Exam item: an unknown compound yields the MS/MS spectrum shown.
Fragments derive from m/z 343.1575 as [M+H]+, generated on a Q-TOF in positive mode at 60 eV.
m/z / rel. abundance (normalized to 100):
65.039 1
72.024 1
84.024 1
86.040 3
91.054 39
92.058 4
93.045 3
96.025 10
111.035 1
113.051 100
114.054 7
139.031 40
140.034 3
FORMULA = C18H19FN4O2
GROUPS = lactam, urea, benzene ring, pyridine, aryl fluoride
NAME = 3-[(1-benzyl-5-oxopyrrolidin-3-yl)methyl]-1-(3-fluoropyridin-4-yl)urea
SMILES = O=C(NCC1CC(=O)N(Cc2ccccc2)C1)Nc1ccncc1F
